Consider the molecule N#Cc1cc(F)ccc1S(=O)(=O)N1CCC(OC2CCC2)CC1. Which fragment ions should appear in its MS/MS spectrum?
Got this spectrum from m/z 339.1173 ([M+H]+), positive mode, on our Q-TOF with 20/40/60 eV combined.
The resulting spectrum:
82.0651; 25 "C5H8N+" | 84.0808; 73 "C5H10N+" | 85.0882; 39 "C5H11N+" | 98.0967; 8 "C6H12N+" | 100.0760; 15 "C5H10NO+" | 112.1125; 33 "C7H14N+" | 154.1232; 21 "C9H16NO+" | 183.9863; 8 "C7H3FNO2S+" | 201.0130; 9 "C7H6FN2O2S+" | 238.0334; 39 "C11H9FNO2S+" | 267.0601; 35 "C12H12FN2O2S+" | 339.1179; 100 "C16H20FN2O3S+"
